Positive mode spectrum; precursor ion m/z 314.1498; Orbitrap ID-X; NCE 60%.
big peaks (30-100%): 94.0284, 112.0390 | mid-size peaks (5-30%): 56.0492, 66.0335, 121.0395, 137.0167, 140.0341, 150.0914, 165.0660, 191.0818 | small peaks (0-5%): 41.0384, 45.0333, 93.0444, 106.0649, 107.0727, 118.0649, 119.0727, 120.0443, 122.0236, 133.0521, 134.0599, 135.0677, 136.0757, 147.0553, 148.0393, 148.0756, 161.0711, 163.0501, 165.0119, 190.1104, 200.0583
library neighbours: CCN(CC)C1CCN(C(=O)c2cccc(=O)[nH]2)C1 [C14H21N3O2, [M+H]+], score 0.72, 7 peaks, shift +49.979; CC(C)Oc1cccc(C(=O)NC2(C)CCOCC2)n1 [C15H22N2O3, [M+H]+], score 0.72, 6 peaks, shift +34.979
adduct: [M+H]+
formula: C17H19N3O3
precursor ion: C17H20N3O3+
fragments: 150.0914 C9H12NO+; 121.0395 C6H5N2O+; 94.0284 C5H4NO+
rdbe: 10
smiles: COc1cccc(N2CCN(C(=O)c3cccc(=O)[nH]3)CC2)c1
